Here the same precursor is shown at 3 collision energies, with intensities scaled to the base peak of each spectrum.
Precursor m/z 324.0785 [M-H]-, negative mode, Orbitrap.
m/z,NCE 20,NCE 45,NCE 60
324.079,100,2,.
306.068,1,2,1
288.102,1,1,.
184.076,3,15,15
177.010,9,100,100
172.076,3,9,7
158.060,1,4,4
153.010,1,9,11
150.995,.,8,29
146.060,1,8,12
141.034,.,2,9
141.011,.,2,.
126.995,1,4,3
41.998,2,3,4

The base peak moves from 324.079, C19H15ClNO2-, at the lowest energy to 177.010, C10H6ClO-, at the highest.
Q: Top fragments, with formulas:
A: 184.076 C12H10NO-; 177.010 C10H6ClO-; 153.010 C8H6ClO-; 150.995 C8H4ClO-; 146.060 C9H8NO-
Q: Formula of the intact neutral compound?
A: C19H16ClNO2
Q: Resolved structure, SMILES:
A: c1(C)cccc(C)c1NC(=O)C1=Cc2cc(Cl)ccc2OC=C1
